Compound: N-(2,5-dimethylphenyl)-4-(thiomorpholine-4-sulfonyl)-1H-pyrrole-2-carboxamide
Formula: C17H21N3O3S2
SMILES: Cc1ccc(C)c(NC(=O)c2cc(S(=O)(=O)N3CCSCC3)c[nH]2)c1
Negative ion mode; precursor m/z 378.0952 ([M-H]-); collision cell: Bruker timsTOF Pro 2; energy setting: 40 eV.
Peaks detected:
# intense (30-100%)
212.0952 [C13H12N2O-] / 378.0947 [C17H20N3O3S2-]
# moderate (5-30%)
128.9893 [C4H3NO2S-] / 228.0903 / 231.0264 [C8H11N2O2S2-] / 276.0571
# faint (0-5%)
81.0215 / 211.0870 [C13H11N2O-]
CCS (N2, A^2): 196.1
